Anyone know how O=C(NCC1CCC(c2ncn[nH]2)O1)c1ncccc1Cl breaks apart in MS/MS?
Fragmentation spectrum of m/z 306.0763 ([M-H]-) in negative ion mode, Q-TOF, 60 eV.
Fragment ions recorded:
68.025 -- 0.05
81.033 -- 0.04
96.019 -- 0.09
107.049 -- 0.15
108.056 -- 1.00
